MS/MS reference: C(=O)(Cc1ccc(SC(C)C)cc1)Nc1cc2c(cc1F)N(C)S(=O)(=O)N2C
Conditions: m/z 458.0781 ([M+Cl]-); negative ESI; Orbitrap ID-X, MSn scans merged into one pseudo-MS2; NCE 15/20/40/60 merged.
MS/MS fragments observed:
122.0195[100]
165.0342[2]
165.0743[12] = C10H13S-
180.0579[13]
190.0420[5]
192.0581[3] = C9H7FN3O-
279.0469[10]
295.0782[12]
338.1332[5] = C19H20N3OS-
358.1393[34] = C19H21FN3OS-
422.1011[19] = C19H21FN3O3S2-
